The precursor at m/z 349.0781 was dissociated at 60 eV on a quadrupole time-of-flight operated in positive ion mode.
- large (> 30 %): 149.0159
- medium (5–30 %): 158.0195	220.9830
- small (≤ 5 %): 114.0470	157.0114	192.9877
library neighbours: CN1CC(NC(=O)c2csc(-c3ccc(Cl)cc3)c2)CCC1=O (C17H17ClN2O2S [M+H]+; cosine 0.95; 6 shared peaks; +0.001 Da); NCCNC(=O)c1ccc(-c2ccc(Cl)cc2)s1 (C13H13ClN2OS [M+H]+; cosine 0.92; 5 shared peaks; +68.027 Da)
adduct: [M+H]+
formula: C17H17ClN2O2S
fragments: 220.9830 C11H6ClOS+; 192.9877 C10H6ClS+; 158.0195 C10H6S+
smiles: CCN(C(=O)c1csc(-c2ccc(Cl)cc2)c1)C1CCNC1=O
